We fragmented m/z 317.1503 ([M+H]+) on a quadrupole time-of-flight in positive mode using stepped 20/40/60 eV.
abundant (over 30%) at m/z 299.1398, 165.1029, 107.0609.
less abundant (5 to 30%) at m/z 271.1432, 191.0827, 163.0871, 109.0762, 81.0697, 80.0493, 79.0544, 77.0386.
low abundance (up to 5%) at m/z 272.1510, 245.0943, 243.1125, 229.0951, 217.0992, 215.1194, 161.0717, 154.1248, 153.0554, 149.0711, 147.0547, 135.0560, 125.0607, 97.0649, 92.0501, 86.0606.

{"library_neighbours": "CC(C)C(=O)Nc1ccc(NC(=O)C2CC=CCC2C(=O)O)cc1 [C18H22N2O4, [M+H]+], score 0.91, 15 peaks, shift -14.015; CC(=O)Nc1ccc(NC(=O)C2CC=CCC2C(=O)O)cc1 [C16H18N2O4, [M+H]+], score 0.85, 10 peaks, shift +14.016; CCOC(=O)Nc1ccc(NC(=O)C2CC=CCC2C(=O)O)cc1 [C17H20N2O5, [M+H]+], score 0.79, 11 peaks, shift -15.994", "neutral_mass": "316.1423", "formula": "C17H20N2O4", "precursor_ion": "C17H21N2O4+", "neutral_losses": "H2O (water) to 299.1398", "groups": "carboxylic acid, amide, benzene ring", "smiles": "CCC(=O)Nc1ccc(NC(=O)C2CC=CCC2C(=O)O)cc1", "name": "6-[(4-propanamidophenyl)carbamoyl]cyclohex-3-ene-1-carboxylic acid"}
